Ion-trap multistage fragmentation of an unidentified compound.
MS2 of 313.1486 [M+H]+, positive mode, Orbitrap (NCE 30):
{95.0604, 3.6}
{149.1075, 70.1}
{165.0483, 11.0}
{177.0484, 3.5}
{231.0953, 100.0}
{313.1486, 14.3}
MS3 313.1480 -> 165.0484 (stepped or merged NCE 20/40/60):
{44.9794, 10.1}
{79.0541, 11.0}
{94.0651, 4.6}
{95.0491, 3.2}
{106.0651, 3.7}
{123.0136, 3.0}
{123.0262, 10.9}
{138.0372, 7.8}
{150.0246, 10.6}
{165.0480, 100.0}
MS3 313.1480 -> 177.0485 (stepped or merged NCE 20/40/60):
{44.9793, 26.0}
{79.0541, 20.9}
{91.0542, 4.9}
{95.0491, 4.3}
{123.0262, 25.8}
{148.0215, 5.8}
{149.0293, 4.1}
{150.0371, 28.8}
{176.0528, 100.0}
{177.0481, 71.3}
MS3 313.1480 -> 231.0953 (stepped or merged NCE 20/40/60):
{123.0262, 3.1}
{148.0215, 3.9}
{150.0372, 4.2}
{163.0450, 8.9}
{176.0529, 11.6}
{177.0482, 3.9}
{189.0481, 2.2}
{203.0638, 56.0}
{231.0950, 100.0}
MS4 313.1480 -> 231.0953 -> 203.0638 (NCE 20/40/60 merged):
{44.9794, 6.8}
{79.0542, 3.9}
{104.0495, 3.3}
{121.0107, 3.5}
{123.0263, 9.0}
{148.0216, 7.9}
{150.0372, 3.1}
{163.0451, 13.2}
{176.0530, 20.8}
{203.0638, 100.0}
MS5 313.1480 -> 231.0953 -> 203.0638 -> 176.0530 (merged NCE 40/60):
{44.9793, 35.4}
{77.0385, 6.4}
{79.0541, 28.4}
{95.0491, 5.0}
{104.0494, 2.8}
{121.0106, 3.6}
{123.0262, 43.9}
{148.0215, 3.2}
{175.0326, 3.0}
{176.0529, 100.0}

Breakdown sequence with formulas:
C17H21N4S+ -(C9H12N2)-> C8H9N2S+
C17H21N4S+ -(C8H12N2)-> C9H9N2S+
C17H21N4S+ -(C4H6N2)-> C13H15N2S+ -(C2H4)-> C11H11N2S+ -(CHN)-> C10H10NS+
FORMULA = C17H20N4S
SMILES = Cc1cccc2sc(N3CCCCC3c3cnn(C)c3)nc12
